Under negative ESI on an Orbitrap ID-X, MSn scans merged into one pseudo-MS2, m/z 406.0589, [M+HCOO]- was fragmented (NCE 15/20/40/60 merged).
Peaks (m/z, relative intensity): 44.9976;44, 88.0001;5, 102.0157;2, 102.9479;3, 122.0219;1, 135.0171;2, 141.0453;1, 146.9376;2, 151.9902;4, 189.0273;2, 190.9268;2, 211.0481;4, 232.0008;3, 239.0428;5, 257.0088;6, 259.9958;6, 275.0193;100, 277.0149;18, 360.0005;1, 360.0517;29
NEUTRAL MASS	361.0605
PRECURSOR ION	C16H13ClF4N3O3-
FRAGMENTS	360.0517 C15H11ClF4N3O-; 257.0088 C11H5ClF3N2-; 151.9902 C7H3ClNO-
NEUTRAL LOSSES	CH2O2 (formic acid from the adduct) to 360.0517
FORMULA	C15H12ClF4N3O
RDBE	9
GROUPS	amide, benzene ring, imidazole, trifluoromethyl, aryl fluoride, aryl chloride
SMILES	Cn1cc(C(F)(F)F)nc1-c1cc(C(=O)NC2CC2)c(Cl)cc1F
